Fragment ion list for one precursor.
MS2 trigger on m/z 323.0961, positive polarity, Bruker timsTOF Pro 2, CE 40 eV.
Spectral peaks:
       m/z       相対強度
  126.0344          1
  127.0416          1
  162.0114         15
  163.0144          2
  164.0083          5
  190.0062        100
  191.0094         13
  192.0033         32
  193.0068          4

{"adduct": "[M+H]+", "formula": "C16H16ClFN2O2", "smiles": "O=C(c1ccc(Cl)c2cccnc12)N1CCCC(F)(CO)C1"}
